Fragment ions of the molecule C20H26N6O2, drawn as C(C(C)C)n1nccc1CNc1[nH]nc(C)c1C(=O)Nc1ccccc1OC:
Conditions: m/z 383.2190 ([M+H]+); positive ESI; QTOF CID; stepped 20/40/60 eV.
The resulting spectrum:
83.061/10%
95.061/17%
124.051/20%
136.051/58%
137.108/96%
204.090/10%
234.172/19%
260.152/100%
